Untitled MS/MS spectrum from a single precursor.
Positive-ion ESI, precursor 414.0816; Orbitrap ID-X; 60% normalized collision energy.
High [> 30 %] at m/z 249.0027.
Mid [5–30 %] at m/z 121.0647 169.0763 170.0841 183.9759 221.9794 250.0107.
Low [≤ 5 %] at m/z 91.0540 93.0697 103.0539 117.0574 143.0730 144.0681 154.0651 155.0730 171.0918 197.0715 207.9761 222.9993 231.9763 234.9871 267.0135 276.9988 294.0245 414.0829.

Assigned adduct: [M+H]+. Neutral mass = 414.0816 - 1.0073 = 413.0743 Da.
Elemental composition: C20H20BrN3O2, +1.1 ppm, RDBE 12.
Diagnostic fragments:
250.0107 C11H11BrN2+, loss of C9H10NO2
249.0027 C11H10BrN2+, loss of C9H11NO2
221.9794 C9H7BrN2+, loss of C11H14NO2
207.9761 C9H7BrN+, loss of C11H14N2O2
183.9759 C7H7BrN+, loss of C13H14N2O2
170.0841 C11H10N2+, loss of C9H11BrNO2
169.0763 C11H9N2+, loss of C9H12BrNO2
143.0730 C10H9N+, loss of C10H12BrN2O2
121.0647 C8H9O+, loss of C12H12BrN3O
It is (Rac)-NMDAR antagonist 1, C20H20BrN3O2; SMILES string c1cc(Br)cc2c1N=C1CCC(C(=O)NCCc3ccc(O)cc3)N1C2.
